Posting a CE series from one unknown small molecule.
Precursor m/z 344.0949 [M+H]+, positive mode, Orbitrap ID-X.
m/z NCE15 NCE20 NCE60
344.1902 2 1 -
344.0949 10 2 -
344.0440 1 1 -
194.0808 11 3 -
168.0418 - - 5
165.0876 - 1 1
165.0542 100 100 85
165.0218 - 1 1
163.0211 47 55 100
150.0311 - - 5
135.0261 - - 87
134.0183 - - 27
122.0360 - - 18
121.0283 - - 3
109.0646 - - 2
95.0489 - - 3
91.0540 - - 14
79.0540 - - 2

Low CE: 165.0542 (C9H9O3+) most intense. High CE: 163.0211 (C9H7OS+) most intense.
Fragments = 194.0808 C10H12NO3+, 165.0542 C9H9O3+, 163.0211 C9H7OS+, 135.0261 C8H7S+, 134.0183 C8H6S+, 122.0360 C7H6O2+, 91.0540 C7H7+
Formula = C18H17NO4S
Smiles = COc1cccc(C(=O)NCc2cc(-c3ccoc3)cs2)c1OC
Name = N-{[4-(furan-3-yl)thiophen-2-yl]methyl}-2,3-dimethoxybenzamide
